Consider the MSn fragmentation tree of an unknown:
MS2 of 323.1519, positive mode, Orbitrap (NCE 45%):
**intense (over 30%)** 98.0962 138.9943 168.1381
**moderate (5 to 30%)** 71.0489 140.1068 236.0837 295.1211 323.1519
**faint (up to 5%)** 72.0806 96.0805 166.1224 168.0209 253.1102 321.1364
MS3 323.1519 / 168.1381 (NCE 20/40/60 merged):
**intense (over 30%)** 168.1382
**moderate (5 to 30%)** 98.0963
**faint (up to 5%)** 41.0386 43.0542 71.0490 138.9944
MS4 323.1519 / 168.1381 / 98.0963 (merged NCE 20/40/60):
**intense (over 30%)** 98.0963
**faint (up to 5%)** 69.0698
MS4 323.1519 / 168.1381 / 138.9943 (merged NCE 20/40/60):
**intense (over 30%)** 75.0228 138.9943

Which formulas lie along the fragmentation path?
C17H24ClN2O2+, minus C7H6ClNO gives C10H18NO+, minus C4H6O gives C6H12N+
1. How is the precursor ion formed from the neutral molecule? [M+H]+
2. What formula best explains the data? C17H23ClN2O2
3. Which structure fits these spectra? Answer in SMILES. C1(N2CCC(CNC(=O)c3ccccc3Cl)CC2)CCOC1
